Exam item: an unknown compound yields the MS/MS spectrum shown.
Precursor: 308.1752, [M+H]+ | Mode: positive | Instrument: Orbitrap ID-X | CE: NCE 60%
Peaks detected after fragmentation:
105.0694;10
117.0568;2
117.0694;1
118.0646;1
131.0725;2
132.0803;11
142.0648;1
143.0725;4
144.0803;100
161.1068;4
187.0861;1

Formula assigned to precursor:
C19H22N3O+
So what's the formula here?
C19H21N3O
Any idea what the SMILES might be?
CC(NC(=O)N1CCC2Cc3ncccc3C21)c1ccccc1
